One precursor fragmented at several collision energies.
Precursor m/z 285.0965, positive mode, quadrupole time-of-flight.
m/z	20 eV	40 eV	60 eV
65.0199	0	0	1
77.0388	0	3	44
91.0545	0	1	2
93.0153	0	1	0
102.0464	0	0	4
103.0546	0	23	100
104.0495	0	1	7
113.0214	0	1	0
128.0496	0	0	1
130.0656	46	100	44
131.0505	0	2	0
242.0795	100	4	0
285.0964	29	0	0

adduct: [M+H]+
fragments: 103.0546 C8H7+; 77.0388 C6H5+
formula: C12H11F3N4O
smiles: FC(F)(F)C(O)Cn1nnnc1C=Cc1ccccc1
